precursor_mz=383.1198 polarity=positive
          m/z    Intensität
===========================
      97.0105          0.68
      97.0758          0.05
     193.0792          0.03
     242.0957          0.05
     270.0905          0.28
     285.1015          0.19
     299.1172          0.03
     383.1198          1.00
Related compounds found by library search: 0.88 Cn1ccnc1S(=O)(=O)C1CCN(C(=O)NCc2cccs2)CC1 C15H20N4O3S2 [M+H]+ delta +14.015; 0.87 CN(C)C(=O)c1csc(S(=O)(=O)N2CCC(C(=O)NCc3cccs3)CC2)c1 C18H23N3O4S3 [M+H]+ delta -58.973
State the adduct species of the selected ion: [M+H]+
Proposed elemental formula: C16H22N4O3S2
Fragmentation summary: 299.1172 C12H19N4O3S+; 285.1015 C11H17N4O3S+; 270.0905 C11H16N3O3S+; 242.0957 C10H16N3O2S+; 193.0792 C10H13N2S+; 97.0758 C5H9N2+; 97.0105 C5H5S+
Double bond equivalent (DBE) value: 8
Putative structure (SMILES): CCn1cnc(S(=O)(=O)N2CCC(C(=O)NCc3cccs3)CC2)c1
Identify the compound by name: 1-[(1-ETHYL-1H-IMIDAZOL-4-YL)SULFONYL]-N-[(THIOPHEN-2-YL)METHYL]PIPERIDINE-4-CARBOXAMIDE
MS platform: Orbitrap ID-X
Which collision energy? NCE 20
